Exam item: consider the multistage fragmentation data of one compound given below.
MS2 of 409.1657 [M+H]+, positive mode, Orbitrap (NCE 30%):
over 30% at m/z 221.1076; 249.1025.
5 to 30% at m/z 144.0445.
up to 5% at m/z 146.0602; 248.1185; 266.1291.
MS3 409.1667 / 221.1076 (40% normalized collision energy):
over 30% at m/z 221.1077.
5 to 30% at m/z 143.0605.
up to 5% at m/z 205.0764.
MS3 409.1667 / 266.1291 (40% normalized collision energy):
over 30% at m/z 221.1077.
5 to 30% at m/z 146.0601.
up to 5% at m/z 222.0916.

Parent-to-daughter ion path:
C25H21N4O2+, minus C10H8N2O2 gives C15H13N2+
C25H21N4O2+, minus C9H5NO gives C16H16N3O+
formula	C25H20N4O2
class	Amino acids, peptides, and analogues
smiles	CN1C(=O)C(NC(=O)c2cc3ccccc3[nH]2)N=C(c2ccccc2)c2ccccc21
name	Devazepide
